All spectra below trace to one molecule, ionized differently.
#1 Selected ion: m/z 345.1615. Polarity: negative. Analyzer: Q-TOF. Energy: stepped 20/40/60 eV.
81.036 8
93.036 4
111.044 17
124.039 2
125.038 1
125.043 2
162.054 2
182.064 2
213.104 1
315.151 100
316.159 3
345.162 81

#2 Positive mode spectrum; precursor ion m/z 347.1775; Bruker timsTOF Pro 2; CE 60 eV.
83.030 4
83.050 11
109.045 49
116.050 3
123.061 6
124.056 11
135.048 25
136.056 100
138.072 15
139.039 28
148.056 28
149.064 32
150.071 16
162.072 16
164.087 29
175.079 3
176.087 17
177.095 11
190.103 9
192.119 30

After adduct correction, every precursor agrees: 346.1688 from 345.1615 as [M-H]-, 346.1702 from 347.1775 as [M+H]+.
- So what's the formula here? C19H23FN2O3
- Major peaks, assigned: from the [M-H]- precursor, 316.159 C18H21FN2O2-, 315.151 C18H20FN2O2-, 111.044 C6H7O2-
- 2D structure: Cc1cc(F)ccc1N1CCCC(NC(=O)c2oc(CO)cc2C)C1
